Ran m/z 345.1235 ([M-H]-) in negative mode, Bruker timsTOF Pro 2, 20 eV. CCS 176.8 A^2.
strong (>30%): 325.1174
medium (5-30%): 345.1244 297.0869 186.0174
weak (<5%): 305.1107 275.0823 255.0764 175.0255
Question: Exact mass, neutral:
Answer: 346.1304
Question: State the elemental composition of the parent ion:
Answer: C16H17F4N2O2-
Question: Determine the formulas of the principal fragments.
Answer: 325.1174 C16H16F3N2O2-; 297.0869 C14H12F3N2O2-; 186.0174 C8H3F3NO-
Question: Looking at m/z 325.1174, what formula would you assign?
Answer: C16H16F3N2O2-
Question: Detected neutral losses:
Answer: FH (hydrogen fluoride) to 325.1174
Question: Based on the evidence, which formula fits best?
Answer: C16H18F4N2O2
Question: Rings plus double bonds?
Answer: 7
Question: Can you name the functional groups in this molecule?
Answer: amide, benzene ring, pyrrolidine, trifluoromethyl, aryl fluoride
Question: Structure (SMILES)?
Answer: CC(C)C(=O)N1CCCC1C(=O)Nc1cc(C(F)(F)F)ccc1F
Question: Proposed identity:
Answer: N-[2-fluoro-5-(trifluoromethyl)phenyl]-1-(2-methylpropanoyl)pyrrolidine-2-carboxamide
